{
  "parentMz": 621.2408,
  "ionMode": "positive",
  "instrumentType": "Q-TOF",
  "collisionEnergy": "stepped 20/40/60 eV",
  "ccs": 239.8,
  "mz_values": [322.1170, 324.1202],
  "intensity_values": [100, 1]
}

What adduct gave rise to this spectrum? [2M+Na]+
Which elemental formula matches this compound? C16H17N3O3
Key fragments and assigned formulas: 322.1170 C16H17N3NaO3+
